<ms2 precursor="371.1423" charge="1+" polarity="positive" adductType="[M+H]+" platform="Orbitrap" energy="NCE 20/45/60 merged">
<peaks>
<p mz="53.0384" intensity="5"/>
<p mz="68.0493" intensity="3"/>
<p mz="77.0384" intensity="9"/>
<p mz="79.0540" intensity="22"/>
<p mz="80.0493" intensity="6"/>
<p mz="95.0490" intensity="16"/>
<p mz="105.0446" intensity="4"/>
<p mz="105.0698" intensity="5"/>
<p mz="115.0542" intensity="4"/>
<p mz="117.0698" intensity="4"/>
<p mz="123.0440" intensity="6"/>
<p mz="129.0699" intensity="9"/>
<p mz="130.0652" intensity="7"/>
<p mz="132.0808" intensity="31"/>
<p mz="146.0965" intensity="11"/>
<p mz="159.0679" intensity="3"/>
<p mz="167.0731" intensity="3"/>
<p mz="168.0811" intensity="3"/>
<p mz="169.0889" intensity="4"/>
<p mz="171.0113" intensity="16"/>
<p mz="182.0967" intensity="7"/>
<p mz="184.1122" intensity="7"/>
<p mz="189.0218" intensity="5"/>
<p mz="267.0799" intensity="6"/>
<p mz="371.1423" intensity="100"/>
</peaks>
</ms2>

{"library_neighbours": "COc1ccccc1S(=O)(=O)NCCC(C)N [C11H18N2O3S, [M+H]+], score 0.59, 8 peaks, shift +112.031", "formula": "C20H22N2O3S", "fragments": "171.0113 C7H7O3S+; 146.0965 C10H12N+; 132.0808 C9H10N+; 95.0490 C6H7O+; 79.0540 C6H7+", "rdbe": "11", "smiles": "COc1ccccc1S(=O)(=O)NCC#CCN1CCc2ccccc2C1"}
